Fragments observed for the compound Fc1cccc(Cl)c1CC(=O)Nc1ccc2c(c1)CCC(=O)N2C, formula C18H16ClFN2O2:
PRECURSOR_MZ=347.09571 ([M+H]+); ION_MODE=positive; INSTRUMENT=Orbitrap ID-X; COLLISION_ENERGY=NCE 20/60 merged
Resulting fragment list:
107.07272; 2 "C7H9N+" | 121.07580; 4 "C7H9N2+" | 123.09149; 2 | 133.07584; 2 "C8H9N2+" | 134.08367; 5 "C8H10N2+" | 135.09152; 14 "C8H11N2+" | 136.07553; 3 | 143.00570; 31 "C7H5ClF+" | 161.07088; 4 "C9H9N2O+" | 162.07864; 13 "C9H10N2O+" | 176.09447; 10 "C10H12N2O+" | 177.10222; 12 "C10H13N2O+" | 305.08559; 3 "C16H15ClFN2O+" | 347.09535; 100 "C18H17ClFN2O2+"
